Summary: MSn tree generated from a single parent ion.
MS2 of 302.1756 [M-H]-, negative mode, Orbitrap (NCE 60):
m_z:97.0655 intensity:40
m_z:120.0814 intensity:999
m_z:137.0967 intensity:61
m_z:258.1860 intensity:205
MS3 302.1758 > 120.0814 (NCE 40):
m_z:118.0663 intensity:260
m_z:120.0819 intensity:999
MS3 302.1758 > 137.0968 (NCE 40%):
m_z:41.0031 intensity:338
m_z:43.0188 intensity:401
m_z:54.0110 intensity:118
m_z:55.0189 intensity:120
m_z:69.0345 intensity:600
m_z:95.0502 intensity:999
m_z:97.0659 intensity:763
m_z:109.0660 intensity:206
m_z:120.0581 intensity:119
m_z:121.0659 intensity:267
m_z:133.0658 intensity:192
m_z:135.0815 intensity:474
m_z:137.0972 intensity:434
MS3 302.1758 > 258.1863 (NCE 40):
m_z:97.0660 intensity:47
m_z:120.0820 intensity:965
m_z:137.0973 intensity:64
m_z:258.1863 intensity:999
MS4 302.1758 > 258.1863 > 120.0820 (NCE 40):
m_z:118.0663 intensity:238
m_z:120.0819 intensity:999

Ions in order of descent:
C18H24NO3- -(C10H14O3)-> C8H10N-
C18H24NO3- -(C9H11NO2)-> C9H13O-
C18H24NO3- -(CO2)-> C17H24NO- -(C9H14O)-> C8H10N-
Formula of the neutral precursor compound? C18H25NO3. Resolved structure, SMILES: OC(=O)C1(C)CCC(C(=O)Nc2ccc(C)c(C)c2)C1(C)C.
